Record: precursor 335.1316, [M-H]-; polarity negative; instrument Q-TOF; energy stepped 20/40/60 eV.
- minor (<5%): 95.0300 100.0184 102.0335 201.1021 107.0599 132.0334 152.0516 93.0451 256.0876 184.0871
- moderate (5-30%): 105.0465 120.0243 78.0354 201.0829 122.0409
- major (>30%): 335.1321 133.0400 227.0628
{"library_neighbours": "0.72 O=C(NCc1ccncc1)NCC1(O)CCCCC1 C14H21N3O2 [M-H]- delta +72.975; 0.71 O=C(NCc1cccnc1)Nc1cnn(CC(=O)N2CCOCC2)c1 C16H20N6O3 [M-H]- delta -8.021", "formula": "C19H17FN4O", "fragments": "227.0628 C13H8FN2O-; 201.0829 C12H10FN2-; 133.0400 C7H5N2O-; 120.0243 C7H3FN-; 78.0354 C5H4N-", "name": "1-[(4-fluorophenyl)(pyridin-4-yl)methyl]-3-[(pyridin-3-yl)methyl]urea", "smiles": "O=C(NCc1cccnc1)NC(c1ccncc1)c1ccc(F)cc1"}
